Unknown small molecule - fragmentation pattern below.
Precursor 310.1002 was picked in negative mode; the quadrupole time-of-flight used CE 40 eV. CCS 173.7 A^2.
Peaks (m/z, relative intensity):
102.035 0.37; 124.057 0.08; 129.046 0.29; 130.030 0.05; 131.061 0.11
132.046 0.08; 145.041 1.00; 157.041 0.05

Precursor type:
[M-H]-
Write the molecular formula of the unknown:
C17H14FN3O2
Tentative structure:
Cc1cccc(NC(=O)Cn2ncc(=O)c3ccccc32)c1F
